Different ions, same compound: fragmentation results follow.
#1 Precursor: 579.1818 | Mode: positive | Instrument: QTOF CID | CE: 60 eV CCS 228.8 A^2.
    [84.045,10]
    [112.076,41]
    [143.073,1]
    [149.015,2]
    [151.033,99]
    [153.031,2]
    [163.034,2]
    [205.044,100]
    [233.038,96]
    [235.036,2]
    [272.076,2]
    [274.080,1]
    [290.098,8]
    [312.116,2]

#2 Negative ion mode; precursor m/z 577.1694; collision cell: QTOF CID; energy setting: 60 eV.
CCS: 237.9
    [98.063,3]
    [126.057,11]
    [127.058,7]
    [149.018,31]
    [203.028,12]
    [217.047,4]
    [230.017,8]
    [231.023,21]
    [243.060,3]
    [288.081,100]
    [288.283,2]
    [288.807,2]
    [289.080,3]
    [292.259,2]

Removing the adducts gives 289.0873 from 579.1818 as [2M+H]+, 289.0883 from 577.1694 as [2M-H]-.
Question: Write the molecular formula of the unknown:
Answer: C14H15N3O2S
Question: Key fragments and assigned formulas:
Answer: from the [2M-H]- precursor, 288.081 C14H14N3O2S-, 231.023 C11H7N2O2S-, 203.028 C10H7N2OS-, 149.018 C7H5N2S-, 126.057 C6H8NO2-
Question: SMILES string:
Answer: CCN1CC(C(=O)Nc2ccc3scnc3c2)CC1=O
